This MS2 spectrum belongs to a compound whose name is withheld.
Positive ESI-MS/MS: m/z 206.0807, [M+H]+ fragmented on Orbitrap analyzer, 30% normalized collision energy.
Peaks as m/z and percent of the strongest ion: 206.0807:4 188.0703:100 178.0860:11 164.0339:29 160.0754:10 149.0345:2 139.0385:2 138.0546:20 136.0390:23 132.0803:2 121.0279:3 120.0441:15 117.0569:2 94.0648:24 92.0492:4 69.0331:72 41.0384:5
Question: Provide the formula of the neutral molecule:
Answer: C11H11NO3
Question: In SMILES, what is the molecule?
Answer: O=C(O)c1cccc(NC(=O)C2CC2)c1
